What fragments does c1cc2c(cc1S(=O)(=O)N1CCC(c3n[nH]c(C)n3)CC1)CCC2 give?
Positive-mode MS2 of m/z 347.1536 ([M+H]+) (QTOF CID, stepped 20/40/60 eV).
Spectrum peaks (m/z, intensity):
m/z:347.155, intensity:100 / m/z:110.072, intensity:26 / m/z:117.070, intensity:22 / m/z:165.114, intensity:16 / m/z:115.055, intensity:14 / m/z:138.090, intensity:9 / m/z:151.098, intensity:8 / m/z:91.055, intensity:7
m/z:82.066, intensity:5 / m/z:84.056, intensity:5 / m/z:124.087, intensity:4 / m/z:145.077, intensity:3 / m/z:97.064, intensity:3 / m/z:181.032, intensity:2 / m/z:121.064, intensity:2
Ion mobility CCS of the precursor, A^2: 184.2
